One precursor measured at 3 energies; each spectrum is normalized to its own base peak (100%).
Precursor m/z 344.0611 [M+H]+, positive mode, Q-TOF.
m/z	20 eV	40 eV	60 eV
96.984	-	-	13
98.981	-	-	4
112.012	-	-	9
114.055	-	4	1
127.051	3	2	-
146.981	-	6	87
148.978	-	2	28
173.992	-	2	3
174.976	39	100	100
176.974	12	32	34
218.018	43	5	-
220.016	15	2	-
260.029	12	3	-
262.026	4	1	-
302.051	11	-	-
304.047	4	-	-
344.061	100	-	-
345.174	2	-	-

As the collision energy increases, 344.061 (C14H13ClF2N3O3+) gives way to 174.976 (C7H2ClF2O+) as the dominant ion.
{"fragments": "302.051 C12H11ClF2N3O2+; 260.029 C11H9ClF2NO2+; 218.018 C9H7ClF2NO+; 174.976 C7H2ClF2O+; 146.981 C6H2ClF2+", "formula": "C14H12ClF2N3O3", "smiles": "Cc1nnc(C2CN(C(=O)c3cc(F)c(Cl)cc3F)CCO2)o1", "name": "4-(4-chloro-2,5-difluorobenzoyl)-2-(5-methyl-1,3,4-oxadiazol-2-yl)morpholine"}
